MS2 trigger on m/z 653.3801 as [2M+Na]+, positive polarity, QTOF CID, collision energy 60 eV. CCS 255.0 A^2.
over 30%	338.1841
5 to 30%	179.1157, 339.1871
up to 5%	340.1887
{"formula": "C18H25N3O2", "precursor_ion": "C36H50N6NaO4+", "fragments": "338.1841 C18H25N3NaO2+, 179.1157 C8H16N2NaO+", "groups": "lactam; urea; benzene ring", "smiles": "CCCN1CCCN(C(=O)NCC2Cc3ccccc32)CC1=O"}
